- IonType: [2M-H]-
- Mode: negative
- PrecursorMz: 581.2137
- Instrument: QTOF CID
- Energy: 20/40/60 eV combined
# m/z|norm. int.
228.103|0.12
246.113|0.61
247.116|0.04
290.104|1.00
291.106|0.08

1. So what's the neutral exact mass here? 291.1107
2. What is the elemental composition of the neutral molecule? C15H17NO5
3. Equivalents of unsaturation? 8
4. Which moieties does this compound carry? carboxylic acid, amide, furan
5. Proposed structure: C(=O)(O)C1c2ccoc2CCN1C(=O)C1CC2CCC1O2
